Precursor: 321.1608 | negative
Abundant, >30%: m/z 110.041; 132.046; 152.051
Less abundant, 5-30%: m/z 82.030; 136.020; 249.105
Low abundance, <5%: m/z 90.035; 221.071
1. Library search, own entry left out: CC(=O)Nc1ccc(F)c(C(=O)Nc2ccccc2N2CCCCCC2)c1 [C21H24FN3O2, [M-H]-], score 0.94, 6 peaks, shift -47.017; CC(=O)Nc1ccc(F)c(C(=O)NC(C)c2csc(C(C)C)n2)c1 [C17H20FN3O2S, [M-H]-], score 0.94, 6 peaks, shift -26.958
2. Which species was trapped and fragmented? [M-H]-
3. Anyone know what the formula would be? C17H23FN2O3
4. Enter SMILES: COC1(C)CC(NC(=O)c2cc(NC(C)=O)ccc2F)C1(C)C
5. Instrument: Bruker timsTOF Pro 2
6. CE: 40 eV
7. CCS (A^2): 183.8
